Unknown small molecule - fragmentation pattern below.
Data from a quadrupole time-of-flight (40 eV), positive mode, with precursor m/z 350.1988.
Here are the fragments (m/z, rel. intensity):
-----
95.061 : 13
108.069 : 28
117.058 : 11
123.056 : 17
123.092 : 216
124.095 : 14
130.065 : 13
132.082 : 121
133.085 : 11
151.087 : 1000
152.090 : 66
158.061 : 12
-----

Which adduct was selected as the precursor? [M+H]+
Neutral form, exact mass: 349.1903
What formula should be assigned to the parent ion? C20H24N5O+
Exercise: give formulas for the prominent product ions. 151.087 C8H11N2O+, 132.082 C9H10N+, 123.092 C7H11N2+
Annotate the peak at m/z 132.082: C9H10N+
Neutral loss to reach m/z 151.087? C12H13N3
Identify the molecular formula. C20H23N5O
DBE: 12
Which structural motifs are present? amide, benzene ring, pyrazole
Canonical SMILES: CCc1cc(CC(=O)N2CC(n3cccn3)Cc3ccccc32)n(C)n1
